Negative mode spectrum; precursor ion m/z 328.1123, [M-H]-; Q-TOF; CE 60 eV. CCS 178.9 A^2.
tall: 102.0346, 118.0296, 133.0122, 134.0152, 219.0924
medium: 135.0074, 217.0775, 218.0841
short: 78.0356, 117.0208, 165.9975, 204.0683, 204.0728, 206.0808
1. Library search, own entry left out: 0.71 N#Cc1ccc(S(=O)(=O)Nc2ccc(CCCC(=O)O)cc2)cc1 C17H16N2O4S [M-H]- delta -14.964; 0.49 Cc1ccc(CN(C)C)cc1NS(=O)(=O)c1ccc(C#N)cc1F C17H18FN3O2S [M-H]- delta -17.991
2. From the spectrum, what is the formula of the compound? C17H19N3O2S
3. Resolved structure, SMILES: CN(C)Cc1cc(C)ccc1NS(=O)(=O)c1ccc(C#N)cc1
